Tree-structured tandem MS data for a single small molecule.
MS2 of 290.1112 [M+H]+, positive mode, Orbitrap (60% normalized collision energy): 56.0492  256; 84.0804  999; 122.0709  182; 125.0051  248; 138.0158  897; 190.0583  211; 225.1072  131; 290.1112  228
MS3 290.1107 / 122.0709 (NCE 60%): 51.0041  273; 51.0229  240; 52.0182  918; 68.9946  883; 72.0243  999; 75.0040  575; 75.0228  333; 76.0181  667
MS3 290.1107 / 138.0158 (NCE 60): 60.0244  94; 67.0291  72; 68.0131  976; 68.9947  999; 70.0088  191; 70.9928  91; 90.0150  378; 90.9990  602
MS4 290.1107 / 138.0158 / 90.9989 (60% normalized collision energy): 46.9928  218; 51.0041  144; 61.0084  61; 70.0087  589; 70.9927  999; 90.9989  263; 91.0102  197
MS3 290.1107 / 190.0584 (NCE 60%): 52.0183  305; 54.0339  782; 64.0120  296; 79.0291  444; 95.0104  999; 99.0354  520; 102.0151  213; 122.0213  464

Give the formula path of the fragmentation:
C12H15F3N3O2+, minus C6H7F3O2 gives C6H8N3+
C12H15F3N3O2+, minus C5H8O2 gives C7H7F3N3+
formula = C12H14F3N3O2
smiles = Cc1nc(N2CCCC(C(=O)O)C2)cc(C(F)(F)F)n1
